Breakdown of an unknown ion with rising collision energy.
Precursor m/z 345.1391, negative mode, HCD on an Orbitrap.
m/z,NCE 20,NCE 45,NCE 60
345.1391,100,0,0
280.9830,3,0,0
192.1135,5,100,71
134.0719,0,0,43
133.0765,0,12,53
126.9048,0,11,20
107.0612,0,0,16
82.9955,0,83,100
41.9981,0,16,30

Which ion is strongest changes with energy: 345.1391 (C17H21N4O2S-) at the low end, 82.9955 (C4H3S-) at the high end.
1. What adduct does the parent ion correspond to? [M-H]-
2. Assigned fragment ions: 192.1135 C10H14N3O-; 134.0719 C7H8N3-; 133.0765 C8H9N2-; 107.0612 C6H7N2-; 82.9955 C4H3S-; 41.9981 CNO-
3. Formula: C17H22N4O2S
4. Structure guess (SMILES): O=C(CN1CCc2[nH]cnc2C12CCOCC2)NCc1cccs1
